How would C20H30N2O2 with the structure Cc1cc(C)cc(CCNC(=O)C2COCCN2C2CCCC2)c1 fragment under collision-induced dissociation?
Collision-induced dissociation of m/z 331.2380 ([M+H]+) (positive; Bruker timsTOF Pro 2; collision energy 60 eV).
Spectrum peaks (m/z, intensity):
69.0707 4 C5H9+
86.0607 100 C4H8NO+
105.0705 5 C8H9+
131.0861 3 C10H11+
133.1016 15 C10H13+
154.1233 18 C9H16NO+
